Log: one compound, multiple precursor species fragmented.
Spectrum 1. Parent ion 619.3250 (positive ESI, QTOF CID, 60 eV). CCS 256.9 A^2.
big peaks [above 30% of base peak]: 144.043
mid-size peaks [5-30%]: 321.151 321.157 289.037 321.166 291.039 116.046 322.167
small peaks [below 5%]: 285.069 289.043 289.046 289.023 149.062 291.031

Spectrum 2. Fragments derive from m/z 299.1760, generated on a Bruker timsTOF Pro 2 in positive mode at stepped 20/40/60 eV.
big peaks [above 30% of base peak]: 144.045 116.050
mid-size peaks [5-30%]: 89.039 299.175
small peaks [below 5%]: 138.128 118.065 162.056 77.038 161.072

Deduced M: 298.1679 from 619.3250 as [2M+Na]+; 298.1687 from 299.1760 as [M+H]+.
Formula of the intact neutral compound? C18H22N2O2. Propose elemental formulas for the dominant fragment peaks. from the [2M+Na]+ precursor, 321.157 C18H22N2NaO2+, 144.043 C9H6NO+, 116.046 C6H7NNa+. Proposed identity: N-({5-oxaspiro[3.5]nonan-8-yl}methyl)indolizine-2-carboxamide. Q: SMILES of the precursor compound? C(NC(=O)c1cc2ccccn2c1)C1CCOC2(CCC2)C1.
